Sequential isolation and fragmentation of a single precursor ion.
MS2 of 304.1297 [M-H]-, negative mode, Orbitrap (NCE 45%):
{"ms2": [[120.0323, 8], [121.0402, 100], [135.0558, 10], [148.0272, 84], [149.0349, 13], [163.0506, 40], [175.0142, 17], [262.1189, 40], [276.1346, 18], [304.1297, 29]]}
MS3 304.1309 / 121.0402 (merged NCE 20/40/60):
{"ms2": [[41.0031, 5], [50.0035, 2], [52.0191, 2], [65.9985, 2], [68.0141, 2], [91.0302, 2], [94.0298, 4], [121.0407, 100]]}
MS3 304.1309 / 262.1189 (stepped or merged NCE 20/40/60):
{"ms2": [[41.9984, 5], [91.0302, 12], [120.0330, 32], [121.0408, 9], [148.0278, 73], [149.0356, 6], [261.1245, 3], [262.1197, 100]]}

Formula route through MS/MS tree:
C15H18N3O4-, minus C9H13NO3 gives C6H5N2O-
C15H18N3O4-, minus C2H2O gives C13H16N3O3-
{"formula": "C15H19N3O4", "smiles": "NC(C(=O)Nc1ccc2c(c1)OCC(=O)N2)C1CCOCC1"}
